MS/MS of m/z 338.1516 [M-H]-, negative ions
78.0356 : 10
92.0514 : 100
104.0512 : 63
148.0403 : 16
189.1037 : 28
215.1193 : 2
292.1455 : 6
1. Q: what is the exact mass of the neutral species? 339.1583
2. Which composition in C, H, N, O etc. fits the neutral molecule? C19H21N3O3
3. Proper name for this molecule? 3-(pyridin-4-yl)-2-{[3-(pyrrolidin-1-yl)phenyl]formamido}propanoic acid
4. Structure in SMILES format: O=C(NC(Cc1ccncc1)C(=O)O)c1cccc(N2CCCC2)c1
5. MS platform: Bruker timsTOF Pro 2
6. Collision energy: 40 eV
7. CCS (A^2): 188.1
